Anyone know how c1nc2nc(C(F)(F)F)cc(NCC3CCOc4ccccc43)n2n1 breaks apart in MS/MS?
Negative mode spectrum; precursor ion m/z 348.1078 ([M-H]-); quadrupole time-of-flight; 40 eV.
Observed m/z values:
348.1075 4 C16H13F3N5O-
214.0349 100 C7H3F3N5-
202.0346 62 C6H3F3N5-
195.0359 9
188.0310 8
187.0243 5 C6H2F3N4-
186.0149 2
160.0125 22
132.0309 6 C5H2N5-
119.0359 5 C5H3N4-
